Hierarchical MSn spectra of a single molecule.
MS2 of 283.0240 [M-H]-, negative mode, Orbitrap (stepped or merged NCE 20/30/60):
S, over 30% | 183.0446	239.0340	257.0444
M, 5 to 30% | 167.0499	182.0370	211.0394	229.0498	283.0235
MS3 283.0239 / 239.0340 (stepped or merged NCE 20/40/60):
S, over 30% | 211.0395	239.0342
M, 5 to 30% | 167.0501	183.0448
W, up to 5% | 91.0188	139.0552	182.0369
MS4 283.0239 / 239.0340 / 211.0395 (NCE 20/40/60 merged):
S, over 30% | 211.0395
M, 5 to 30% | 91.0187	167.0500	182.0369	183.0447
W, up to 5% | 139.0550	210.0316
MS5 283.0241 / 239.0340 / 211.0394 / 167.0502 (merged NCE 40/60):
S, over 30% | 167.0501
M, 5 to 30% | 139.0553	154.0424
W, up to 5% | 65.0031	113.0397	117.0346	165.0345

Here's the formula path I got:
C15H7O6-, minus CO2 gives C14H7O4-, minus CO gives C13H7O3-, minus CO2 gives C12H7O-
Q: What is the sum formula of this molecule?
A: C15H8O6
Q: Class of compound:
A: Anthracenes / Anthracenecarboxylic acids and derivatives
Q: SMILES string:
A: O=C(O)c1cc(O)c2c(c1)C(=O)c1cccc(O)c1C2=O
Q: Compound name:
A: Rhein
Q: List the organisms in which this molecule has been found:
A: Rheum palmatum, Rheum australe and 45 more
